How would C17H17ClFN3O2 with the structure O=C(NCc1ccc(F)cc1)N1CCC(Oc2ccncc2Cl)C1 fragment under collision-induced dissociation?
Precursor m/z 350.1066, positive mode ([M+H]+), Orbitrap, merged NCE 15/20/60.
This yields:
abundant (>30%) at m/z 221.108 [C12H14FN2O+] 70.065 [C4H8N+] 109.044.
less abundant (5-30%) at m/z 130.005 96.044 350.108 [C17H18ClFN3O2+].
low abundance (<5%) at m/z 165.037 68.049 [C4H6N+].
